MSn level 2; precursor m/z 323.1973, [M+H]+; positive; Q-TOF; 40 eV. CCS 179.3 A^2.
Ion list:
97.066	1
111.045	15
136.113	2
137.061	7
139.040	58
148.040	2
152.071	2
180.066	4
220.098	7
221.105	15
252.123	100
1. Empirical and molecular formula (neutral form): C17H26N2O4
2. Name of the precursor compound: (2S,4S)-4-methoxy-1-[5-(methoxymethyl)furan-2-carbonyl]-2-[(pyrrolidin-1-yl)methyl]pyrrolidine
3. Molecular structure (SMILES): O=C(c1ccc(COC)o1)N1CC(OC)CC1CN1CCCC1
